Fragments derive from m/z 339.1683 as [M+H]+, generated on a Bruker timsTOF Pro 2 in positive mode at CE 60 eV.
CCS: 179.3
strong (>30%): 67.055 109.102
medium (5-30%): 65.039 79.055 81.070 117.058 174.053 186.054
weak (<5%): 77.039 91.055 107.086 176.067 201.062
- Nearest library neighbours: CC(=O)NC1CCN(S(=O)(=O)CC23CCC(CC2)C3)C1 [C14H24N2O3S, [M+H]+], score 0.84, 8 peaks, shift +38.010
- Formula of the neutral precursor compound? C18H21F3N2O
- Fragment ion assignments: 186.054 C9H7F3N+; 174.053 C8H7F3N+; 109.102 C8H13+; 107.086 C8H11+; 81.070 C6H9+; 79.055 C6H7+; 67.055 C5H7+; 65.039 C5H5+
- Rings/DBs: 8
- Report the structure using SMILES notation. CC1(C(=O)N2CCc3ncc(C(F)(F)F)cc3C2)CC2CCC1C2
